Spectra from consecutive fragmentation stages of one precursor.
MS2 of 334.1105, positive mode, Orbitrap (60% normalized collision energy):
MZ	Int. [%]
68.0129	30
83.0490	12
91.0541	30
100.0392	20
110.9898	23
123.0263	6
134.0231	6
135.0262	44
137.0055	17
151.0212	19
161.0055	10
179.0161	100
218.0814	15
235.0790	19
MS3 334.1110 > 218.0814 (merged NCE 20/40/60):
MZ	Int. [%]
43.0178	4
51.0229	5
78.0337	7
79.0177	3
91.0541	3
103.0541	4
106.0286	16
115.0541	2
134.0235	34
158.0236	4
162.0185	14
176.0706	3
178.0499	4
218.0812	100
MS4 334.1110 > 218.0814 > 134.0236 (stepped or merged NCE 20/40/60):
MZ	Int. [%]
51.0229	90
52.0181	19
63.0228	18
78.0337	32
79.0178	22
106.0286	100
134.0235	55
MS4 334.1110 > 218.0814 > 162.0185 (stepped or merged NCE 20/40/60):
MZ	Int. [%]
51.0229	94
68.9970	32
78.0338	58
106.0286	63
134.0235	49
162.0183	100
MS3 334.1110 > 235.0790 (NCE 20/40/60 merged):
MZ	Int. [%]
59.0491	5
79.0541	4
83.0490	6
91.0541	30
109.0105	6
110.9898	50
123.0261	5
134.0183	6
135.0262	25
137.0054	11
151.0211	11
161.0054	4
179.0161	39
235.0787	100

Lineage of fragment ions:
C17H20NO4S+ -(C5H8OS)-> C12H12NO3+ -(C5H8O)-> C7H4NO2+
C17H20NO4S+ -(C5H8OS)-> C12H12NO3+ -(C4H8)-> C8H4NO3+
C17H20NO4S+ -(C4H5NO2)-> C13H15O2S+
Q: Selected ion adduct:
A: [M+H]+
Q: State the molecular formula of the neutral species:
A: C17H19NO4S
Q: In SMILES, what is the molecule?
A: COC(=O)C1=C(N)OC2=C(C(=O)CC(C)(C)C2)C1c1cccs1
